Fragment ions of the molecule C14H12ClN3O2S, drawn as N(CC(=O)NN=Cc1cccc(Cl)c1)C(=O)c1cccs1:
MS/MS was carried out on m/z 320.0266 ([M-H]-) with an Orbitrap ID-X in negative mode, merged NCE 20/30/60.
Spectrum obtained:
[41.9980, 30] [CNO-]
[82.9954, 15] [C4H3S-]
[99.0193, 100] [C3H3N2O2-]
[116.9564, 10]
[117.0451, 8] [C7H5N2-]
[122.0061, 4] [C6H4NS-]
[153.0216, 47] [C7H6ClN2-]
[165.9959, 27] [C7H4NO2S-]
[182.0146, 10]
[183.0224, 57]
[236.0220, 6] [C10H7ClN3O2-]
[320.0256, 33] [C14H11ClN3O2S-]
